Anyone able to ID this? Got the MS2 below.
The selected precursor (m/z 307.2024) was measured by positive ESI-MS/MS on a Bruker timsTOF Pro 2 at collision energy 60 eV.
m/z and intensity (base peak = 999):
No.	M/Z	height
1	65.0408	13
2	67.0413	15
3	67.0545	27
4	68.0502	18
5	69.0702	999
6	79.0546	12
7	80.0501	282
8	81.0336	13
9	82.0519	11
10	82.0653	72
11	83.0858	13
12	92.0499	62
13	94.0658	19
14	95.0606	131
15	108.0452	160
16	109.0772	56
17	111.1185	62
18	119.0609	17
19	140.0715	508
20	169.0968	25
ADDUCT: [M+H]+
FORMULA: C17H26N2O3
RDBE: 6
GROUPS: amide, methoxy
SMILES: o1nc(C2CN(C(=O)C3CCCC(C)(C)C3)C2)cc1COC
